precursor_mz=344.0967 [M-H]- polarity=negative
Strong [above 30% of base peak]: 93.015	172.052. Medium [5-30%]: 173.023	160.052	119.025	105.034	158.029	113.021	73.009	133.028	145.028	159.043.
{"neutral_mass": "345.1037", "formula": "C16H13F2N5O2", "groups": "amide, methoxy, benzene ring, aryl fluoride", "smiles": "COc1ccc(NC(=O)c2ccc(F)cc2F)cc1-n1nnnc1C", "instrument": "Bruker timsTOF Pro 2", "collision_energy": "60 eV", "ccs": "180.6"}
